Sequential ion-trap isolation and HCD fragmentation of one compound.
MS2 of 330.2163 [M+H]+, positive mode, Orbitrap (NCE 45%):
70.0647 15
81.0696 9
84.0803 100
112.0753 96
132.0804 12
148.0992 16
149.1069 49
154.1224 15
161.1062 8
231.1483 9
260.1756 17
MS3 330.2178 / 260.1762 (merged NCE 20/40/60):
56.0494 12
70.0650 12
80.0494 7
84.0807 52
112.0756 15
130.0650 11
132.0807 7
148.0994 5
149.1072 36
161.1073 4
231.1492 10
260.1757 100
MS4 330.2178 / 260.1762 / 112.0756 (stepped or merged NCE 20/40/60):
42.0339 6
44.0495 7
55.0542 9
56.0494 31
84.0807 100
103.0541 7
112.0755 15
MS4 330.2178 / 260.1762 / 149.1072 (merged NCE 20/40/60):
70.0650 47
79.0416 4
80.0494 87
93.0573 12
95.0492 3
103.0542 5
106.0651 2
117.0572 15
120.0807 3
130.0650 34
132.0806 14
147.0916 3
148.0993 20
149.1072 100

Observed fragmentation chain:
C19H28N3O2+, minus C4H6O gives C15H22N3O+, minus C9H12N2 gives C6H10NO+
C19H28N3O2+, minus C4H6O gives C15H22N3O+, minus C6H9NO gives C9H13N2+
{"formula": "C19H27N3O2", "smiles": "CCCC(=O)N1CCCC(C(=O)N2CCCC2c2ccncc2)C1"}
